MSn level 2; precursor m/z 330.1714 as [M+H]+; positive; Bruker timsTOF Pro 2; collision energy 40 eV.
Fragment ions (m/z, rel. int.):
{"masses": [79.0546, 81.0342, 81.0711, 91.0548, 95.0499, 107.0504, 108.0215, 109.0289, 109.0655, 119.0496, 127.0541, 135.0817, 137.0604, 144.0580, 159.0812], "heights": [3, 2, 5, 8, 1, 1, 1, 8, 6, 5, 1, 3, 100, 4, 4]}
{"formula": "C19H23NO4", "fragments": "137.0604 C8H9O2+; 109.0655 C7H9O+; 109.0289 C6H5O2+; 91.0548 C7H7+; 81.0711 C6H9+", "groups": "amide; alcohol; methoxy; benzene ring; pyrrolidine; furan", "smiles": "CCCc1occc1C(=O)N1CC(O)CC1c1cccc(OC)c1", "name": "5-(3-methoxyphenyl)-1-(2-propylfuran-3-carbonyl)pyrrolidin-3-ol"}
